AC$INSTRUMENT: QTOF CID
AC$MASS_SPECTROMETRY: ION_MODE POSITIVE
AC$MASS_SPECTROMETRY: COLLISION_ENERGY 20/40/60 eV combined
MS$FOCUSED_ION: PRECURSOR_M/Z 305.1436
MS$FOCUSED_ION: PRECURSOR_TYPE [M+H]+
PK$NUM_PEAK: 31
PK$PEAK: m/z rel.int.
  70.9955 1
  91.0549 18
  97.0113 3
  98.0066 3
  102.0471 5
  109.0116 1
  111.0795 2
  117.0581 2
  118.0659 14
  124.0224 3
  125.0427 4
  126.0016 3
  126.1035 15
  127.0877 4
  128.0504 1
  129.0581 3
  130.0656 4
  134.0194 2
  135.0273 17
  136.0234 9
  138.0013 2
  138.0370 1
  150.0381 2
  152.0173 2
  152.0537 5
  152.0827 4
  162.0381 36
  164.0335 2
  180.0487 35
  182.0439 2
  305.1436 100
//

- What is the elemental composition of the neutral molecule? C15H20N4OS
- Output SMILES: C1CCCC1c1ncsc1C(=O)Nc1c(C)c(C)nn1C
- So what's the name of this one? 4-cyclopentyl-N-(1,3,4-trimethyl-1H-pyrazol-5-yl)-1,3-thiazole-5-carboxamide
